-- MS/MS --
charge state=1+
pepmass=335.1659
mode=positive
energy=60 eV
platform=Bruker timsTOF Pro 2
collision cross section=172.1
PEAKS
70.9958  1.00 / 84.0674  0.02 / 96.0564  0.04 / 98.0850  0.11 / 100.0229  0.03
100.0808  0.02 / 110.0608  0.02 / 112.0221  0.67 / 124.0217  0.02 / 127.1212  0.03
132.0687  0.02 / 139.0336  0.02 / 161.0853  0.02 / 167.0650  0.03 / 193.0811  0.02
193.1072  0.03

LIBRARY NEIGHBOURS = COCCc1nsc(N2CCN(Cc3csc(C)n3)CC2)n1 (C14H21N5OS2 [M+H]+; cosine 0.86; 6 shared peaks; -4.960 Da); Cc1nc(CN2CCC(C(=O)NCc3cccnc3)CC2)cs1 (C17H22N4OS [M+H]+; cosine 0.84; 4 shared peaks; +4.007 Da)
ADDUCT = [M+H]+
NEUTRAL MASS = 334.1576
CANDIDATE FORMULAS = C15H22N6OS (+3.1 ppm), C9H24F2N6O3S (-3.7 ppm), C13H24FN4O3P (+4.8 ppm), C17H23ClN4O (+7.7 ppm); 42 CHNOPSFCl formulas within 10 ppm
FORMULA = C15H22N6OS
SMILES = Cc1nc(CN2CCCN(C(=O)C(C)n3cncn3)CC2)cs1
NAME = 1-{4-[(2-methyl-1,3-thiazol-4-yl)methyl]-1,4-diazepan-1-yl}-2-(1H-1,2,4-triazol-1-yl)propan-1-one
